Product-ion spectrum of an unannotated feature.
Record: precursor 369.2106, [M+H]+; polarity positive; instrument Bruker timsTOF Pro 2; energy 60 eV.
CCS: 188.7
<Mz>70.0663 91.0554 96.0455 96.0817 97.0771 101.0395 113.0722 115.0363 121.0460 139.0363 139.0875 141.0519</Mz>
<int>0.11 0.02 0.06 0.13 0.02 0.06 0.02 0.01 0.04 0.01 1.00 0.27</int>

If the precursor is [M+H]+, then M = 369.2106 - 1.0073 = 368.2033 Da.
Accurate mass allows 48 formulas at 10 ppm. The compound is C18H26F2N4O2 (+2.6 ppm, 7 rings plus double bonds).
Interpreting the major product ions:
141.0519 C8H7F2+, loss of C10H20N4O2
96.0817 C6H10N+, loss of C12H17F2N3O2
70.0663 C4H8N+, loss of C14H19F2N3O2
Structural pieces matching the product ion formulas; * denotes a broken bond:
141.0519 *C(C)c1ccc(F)c(F)c1
96.0817 *CN1CCC(*)CC1
Best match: CC(NC(=O)NC1CCN(CC(=O)N(C)C)CC1)c1ccc(F)c(F)c1 [C18H26F2N4O2]
